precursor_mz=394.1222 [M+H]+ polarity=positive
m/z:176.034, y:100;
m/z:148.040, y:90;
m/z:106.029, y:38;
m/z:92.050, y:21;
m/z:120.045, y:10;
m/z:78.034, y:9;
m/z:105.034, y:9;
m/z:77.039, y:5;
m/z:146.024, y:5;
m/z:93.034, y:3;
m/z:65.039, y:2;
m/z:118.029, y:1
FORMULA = C21H19N3O3S
PRECURSOR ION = C21H20N3O3S+
FRAGMENTS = 176.034 C9H6NO3+; 148.040 C8H6NO2+; 106.029 C6H4NO+
DIAGNOSTIC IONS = 105.034 = benzoyl, 77.039 = phenyl
SMILES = O=C1COc2ccc(C(=O)N3CCC(c4nc5ccccc5s4)CC3)cc2N1
INSTRUMENT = Bruker timsTOF Pro 2
COLLISION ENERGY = 60 eV
CCS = 194.3
